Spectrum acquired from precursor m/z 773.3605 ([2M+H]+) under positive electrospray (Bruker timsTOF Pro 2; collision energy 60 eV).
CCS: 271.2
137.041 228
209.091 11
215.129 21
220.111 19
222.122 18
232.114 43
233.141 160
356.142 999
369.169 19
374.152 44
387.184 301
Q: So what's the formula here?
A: C20H23FN4O3
Q: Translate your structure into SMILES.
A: c1(C(=O)NC)cc2n(n1)CC1(CCN(C(=O)c3cc(C)ccc3F)CC1)OC2
